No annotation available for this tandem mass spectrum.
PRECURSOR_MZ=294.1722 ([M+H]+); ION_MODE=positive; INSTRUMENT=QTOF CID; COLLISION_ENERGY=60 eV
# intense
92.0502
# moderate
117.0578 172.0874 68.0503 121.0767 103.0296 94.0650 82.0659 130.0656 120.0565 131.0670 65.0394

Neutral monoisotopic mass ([M+H]+): 294.1722 - 1.0073 = 293.1649 Da
The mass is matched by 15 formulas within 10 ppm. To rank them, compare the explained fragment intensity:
C14H20FN5O -0.9 ppm, 96%
C17H19N5 +3.0 ppm, 96%
C14H23N5S -8.5 ppm, 96%
Parsimony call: C17H19N5 (+3.0 ppm, RDBE 11) beats C14H23N5S, which covers the fragments equally but needs more heteroatom kinds.
How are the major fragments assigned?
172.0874 C10H10N3+, loss of C7H10N2
130.0656 C9H8N+, loss of C8H12N4
121.0767 C7H9N2+, loss of C10H11N3
117.0578 C8H7N+, loss of C9H13N4
103.0296 C6H3N2+, loss of C11H17N3
94.0650 C6H8N+, loss of C11H12N4
92.0502 C6H6N+, loss of C11H14N4
82.0659 C5H8N+, loss of C12H12N4
68.0503 C4H6N+, loss of C13H14N4
Likely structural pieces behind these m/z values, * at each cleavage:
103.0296 *c1ncccc1C#N
94.0650 *Cc1ccccn1
92.0502 *Cc1ccccn1
82.0659 *C1CCN(*)CC1
Best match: N#Cc1cccnc1NC1CCN(Cc2ccccn2)CC1 [C17H19N5]
